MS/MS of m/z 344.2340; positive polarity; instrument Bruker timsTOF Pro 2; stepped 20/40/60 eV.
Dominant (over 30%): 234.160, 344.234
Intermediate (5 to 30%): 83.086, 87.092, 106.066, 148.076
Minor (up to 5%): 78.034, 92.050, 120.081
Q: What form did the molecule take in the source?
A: [M+H]+
Q: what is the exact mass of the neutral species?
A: 343.2260
Q: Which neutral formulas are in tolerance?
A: C20H29N3O2 (+2.2 ppm), C19H34ClNO2 (-3.2 ppm), C14H31F2N3O4 (-4.5 ppm), C18H28F3N3 (+9.3 ppm), C16H25N9 (+10.0 ppm); 21 CHNOPSFCl formulas within 10 ppm
Q: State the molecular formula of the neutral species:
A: C20H29N3O2
Q: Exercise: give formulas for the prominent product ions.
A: 234.160 C13H20N3O+, 106.066 C7H8N+, 87.092 C4H11N2+
Q: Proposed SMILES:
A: CC(CC(=O)N1CCN(C(=O)C2CCCCC2)CC1)c1cccnc1
